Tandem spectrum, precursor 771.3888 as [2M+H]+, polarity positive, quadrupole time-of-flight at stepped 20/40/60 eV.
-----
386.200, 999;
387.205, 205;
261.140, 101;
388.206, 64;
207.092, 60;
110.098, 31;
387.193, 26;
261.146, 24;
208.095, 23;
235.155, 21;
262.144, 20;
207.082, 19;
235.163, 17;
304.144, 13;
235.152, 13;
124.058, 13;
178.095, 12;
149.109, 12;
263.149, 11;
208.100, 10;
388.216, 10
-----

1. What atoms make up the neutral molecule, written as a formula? C20H24FN5O2
2. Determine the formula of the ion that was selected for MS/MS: C40H49F2N10O4+
3. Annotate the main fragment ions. 261.140 C15H18FN2O+; 110.098 C7H12N+
4. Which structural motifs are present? amide; lactam; tertiary amine; benzene ring; piperidine; pyrazole; aryl fluoride
5. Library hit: N-{1-[1-(2-fluorophenyl)-2-oxopyrrolidin-3-yl]piperidin-4-yl}-1-methyl-1H-pyrazole-4-carboxamide
6. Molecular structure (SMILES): Cn1cc(C(=O)NC2CCN(C3CCN(c4ccccc4F)C3=O)CC2)cn1
